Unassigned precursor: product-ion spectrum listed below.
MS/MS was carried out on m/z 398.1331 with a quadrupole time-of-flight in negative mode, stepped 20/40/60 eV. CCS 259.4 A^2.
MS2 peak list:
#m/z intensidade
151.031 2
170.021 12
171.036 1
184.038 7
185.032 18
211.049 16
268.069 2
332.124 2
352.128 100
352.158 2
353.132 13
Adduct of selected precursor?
[M+HCOO]-
Which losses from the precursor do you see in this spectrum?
CH2O2 (formic acid from the adduct) to 352.128
Predicted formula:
C17H18F3N3O2
Annotation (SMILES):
N#Cc1ccc(NC2CCN(C3CCOCC3)C2=O)cc1C(F)(F)F
Any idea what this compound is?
4-{[1-(oxan-4-yl)-2-oxopyrrolidin-3-yl]amino}-2-(trifluoromethyl)benzonitrile
